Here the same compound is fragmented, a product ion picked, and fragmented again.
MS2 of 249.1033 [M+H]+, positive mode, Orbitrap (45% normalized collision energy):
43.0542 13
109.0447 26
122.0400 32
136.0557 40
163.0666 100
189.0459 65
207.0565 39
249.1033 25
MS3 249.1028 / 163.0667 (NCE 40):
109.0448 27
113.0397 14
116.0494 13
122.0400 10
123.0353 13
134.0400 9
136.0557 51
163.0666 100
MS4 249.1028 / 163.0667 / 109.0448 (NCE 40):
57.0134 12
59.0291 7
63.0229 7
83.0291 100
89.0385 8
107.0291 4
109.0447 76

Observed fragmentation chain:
C13H14FN2O2+, minus C4H6O2 gives C9H8FN2+, minus C2H2N2 gives C7H6F+
1. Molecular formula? C13H13FN2O2
2. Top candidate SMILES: CC(C)c1c(C(=O)O)cnn1-c1ccc(F)cc1
